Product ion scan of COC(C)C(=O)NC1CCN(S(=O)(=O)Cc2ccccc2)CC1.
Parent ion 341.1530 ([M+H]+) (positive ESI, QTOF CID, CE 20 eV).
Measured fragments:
277.192 100; 91.055 69 "C7H7+"; 82.066 11 "C5H8N+"; 174.128 9; 112.022 5 "C5H6NS+"; 341.153 4 "C16H25N2O4S+"; 170.118 2 "C9H16NO2+"; 84.081 2 "C5H10N+"
